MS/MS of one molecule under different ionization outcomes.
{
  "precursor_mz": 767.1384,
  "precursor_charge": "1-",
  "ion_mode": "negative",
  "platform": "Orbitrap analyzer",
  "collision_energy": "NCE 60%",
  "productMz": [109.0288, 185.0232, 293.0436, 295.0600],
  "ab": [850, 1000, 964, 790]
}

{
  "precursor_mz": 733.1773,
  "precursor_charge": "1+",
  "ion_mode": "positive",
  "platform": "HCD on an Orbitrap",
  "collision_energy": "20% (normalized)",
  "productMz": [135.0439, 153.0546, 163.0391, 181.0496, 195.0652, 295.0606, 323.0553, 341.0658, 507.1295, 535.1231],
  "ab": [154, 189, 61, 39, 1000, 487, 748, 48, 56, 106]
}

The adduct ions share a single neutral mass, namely 732.1690 from 767.1384 as [M+Cl]-, 732.1700 from 733.1773 as [M+H]+.
Molecular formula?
C37H32O16
Name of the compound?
9'-Methyl lithospermate B
Suggested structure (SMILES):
C1(C(=O)OC(Cc2ccc(O)c(O)c2)C(=O)O)c2c(C=CC(=O)OC(Cc3ccc(O)c(O)c3)C(=O)OC)ccc(O)c2OC1c1ccc(O)c(O)c1
